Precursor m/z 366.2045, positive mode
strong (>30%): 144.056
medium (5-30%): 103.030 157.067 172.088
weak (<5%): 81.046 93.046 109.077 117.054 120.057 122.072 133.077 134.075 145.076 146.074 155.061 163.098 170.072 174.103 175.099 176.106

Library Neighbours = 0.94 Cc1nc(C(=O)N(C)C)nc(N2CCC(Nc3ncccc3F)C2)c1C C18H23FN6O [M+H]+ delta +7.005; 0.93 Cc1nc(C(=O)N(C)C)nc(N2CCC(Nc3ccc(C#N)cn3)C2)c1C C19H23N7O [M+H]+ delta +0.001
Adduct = [M+H]+
Formula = C19H23N7O
Precursor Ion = C19H24N7O+
Fragments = 172.088 C10H10N3+, 170.072 C10H8N3+, 155.061 C10H7N2+, 144.056 C8H6N3+, 103.030 C6H3N2+
Groups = amide, nitrile, pyridine, pyrrolidine, pyrimidine
Smiles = Cc1nc(C(=O)N(C)C)nc(N2CCC(Nc3cccc(C#N)n3)C2)c1C
Instrument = Bruker timsTOF Pro 2
Collision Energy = 60 eV
Ccs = 182.8
